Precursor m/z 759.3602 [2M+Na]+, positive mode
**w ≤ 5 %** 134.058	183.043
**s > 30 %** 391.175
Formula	C20H24N4O3
Fragments	391.175 C20H24N4NaO3+, 134.058 C6H9NNaO+
Groups	amide, urea, benzene ring, piperidine, pyrrolidine
Smiles	C1CCN(C(=O)N2CCC(C(=O)Nc3nc(-c4ccccc4)co3)CC2)C1
Instrument	Bruker timsTOF Pro 2
Collision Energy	60 eV
Ccs	260.2
